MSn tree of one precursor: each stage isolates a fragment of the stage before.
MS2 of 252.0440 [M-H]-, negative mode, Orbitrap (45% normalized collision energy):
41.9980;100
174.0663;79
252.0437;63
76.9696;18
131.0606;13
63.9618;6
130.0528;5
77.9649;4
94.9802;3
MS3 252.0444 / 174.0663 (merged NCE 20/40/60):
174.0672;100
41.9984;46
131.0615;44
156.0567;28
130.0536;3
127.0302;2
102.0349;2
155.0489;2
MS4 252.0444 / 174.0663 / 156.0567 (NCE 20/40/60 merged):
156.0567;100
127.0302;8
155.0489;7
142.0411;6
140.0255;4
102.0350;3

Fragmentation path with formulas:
C10H10N3O3S-, minus CH2O2S gives C9H8N3O-, minus H2O gives C9H6N3-
Question: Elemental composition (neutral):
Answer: C10H11N3O3S
Question: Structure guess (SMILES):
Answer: Cc1[nH]nc2ccc(C(=O)NS(C)(=O)=O)cc12
